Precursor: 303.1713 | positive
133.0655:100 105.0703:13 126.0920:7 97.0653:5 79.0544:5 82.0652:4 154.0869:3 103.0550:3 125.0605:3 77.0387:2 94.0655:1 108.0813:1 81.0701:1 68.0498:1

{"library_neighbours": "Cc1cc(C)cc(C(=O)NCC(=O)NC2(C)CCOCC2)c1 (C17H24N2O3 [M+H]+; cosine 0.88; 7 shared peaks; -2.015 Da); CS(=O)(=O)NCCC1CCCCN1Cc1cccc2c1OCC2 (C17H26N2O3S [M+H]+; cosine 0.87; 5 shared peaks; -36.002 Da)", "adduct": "[M+H]+", "candidate_formulas": "C9H24ClFN6O2 (+2.3 ppm), C17H22N2O3 (+3.2 ppm), C15H19FN6 (-5.0 ppm), C14H26ClF3O (+5.3 ppm); 22 CHNOPSFCl formulas within 10 ppm", "formula": "C17H22N2O3", "fragments": "133.0655 C9H9O+, 126.0920 C7H12NO+, 105.0703 C8H9+", "diagnostic_ions": "77.0387 = phenyl", "name": "rac-(3aR,7aR)-N-[(2,3-dihydro-1-benzofuran-7-yl)methyl]-octahydropyrano[3,4-c]pyrrole-3a-carboxamide", "smiles": "O=C(NCc1cccc2c1OCC2)C12CNCC1CCOC2", "instrument": "Bruker timsTOF Pro 2", "collision_energy": "40 eV", "ccs": "174.4"}
